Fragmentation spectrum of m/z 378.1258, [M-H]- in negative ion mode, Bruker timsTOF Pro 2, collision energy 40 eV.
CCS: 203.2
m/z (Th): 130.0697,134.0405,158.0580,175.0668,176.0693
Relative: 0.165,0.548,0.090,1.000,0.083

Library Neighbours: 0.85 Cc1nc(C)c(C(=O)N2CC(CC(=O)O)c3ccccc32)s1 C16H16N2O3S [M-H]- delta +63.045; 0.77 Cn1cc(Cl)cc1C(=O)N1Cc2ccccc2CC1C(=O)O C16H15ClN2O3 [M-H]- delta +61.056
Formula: C21H18FN3O3
Fragments: 175.0668 C10H8FN2-
Name: 2-[1-(4-fluoro-2-methylphenyl)-1H-pyrazole-3-carbonyl]-1,2,3,4-tetrahydroisoquinoline-3-carboxylic acid
Smiles: Cc1cc(F)ccc1-n1ccc(C(=O)N2Cc3ccccc3CC2C(=O)O)n1
